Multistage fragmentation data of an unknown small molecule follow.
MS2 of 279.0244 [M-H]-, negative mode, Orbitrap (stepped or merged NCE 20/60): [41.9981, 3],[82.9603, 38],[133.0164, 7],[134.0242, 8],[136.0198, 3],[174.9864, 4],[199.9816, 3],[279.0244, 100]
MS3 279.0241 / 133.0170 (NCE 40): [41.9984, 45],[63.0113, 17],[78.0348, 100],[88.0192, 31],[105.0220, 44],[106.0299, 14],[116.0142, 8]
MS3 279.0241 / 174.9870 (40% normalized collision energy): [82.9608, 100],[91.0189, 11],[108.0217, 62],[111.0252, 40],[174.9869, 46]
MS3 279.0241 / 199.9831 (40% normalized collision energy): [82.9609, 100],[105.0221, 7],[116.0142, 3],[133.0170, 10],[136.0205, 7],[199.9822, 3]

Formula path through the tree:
C12H8FN2O3S-, minus C5H5N gives C7H3FNO3S-
formula: C12H9FN2O3S
smiles: O=C(Nc1ccc(S(=O)(=O)F)cc1)c1ccncc1
